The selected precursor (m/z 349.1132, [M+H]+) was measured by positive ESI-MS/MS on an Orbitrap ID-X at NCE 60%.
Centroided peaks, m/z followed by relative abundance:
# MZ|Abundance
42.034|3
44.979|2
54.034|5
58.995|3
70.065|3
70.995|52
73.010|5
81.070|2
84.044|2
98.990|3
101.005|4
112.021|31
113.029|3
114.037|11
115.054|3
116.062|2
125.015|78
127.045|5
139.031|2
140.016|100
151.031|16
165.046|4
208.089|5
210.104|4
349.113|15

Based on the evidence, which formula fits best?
C18H21ClN2OS
Structure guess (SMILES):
Cc1nc(C)c(C(=O)N2CCCCC(c3ccc(Cl)cc3)C2)s1
